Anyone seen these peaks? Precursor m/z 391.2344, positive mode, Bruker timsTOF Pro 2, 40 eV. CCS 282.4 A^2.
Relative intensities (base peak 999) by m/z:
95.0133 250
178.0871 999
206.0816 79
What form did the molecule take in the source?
[M+H]+
For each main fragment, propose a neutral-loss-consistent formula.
206.0816 C11H12NO3+; 178.0871 C10H12NO2+; 95.0133 C5H3O2+
What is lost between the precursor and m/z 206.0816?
C9H19N3O
Chemical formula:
C20H30N4O4
Rings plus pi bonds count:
8
Deduced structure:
CC(C)NC(=O)CN1CCN(C(=O)C2CCCCN2C(=O)c2ccco2)CC1
